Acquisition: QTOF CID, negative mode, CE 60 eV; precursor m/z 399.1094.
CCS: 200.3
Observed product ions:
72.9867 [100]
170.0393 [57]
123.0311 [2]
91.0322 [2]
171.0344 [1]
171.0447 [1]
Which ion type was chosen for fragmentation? [M-H]-. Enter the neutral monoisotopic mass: 400.1181. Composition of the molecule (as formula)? C17H19F3N4O2S. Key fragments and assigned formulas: 170.0393 C6H8N3OS-. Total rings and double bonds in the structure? 9. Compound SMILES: CC(CNC(=O)Nc1nnc(C2CCCO2)s1)c1ccc(C(F)(F)F)cc1.
